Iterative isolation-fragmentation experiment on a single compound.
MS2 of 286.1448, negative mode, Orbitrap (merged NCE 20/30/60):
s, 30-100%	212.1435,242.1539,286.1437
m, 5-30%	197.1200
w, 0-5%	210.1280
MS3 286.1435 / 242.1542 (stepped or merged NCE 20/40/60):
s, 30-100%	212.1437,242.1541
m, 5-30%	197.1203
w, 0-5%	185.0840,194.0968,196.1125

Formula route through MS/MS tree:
C17H20NO3-, minus CO2 gives C16H20NO-
Question: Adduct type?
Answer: [M-H]-
Question: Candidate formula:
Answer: C17H21NO3
Question: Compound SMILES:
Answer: c12[nH]c3c(c1cccc2CC)CCOC3(CC)CC(=O)O
Question: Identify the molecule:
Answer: etodolac
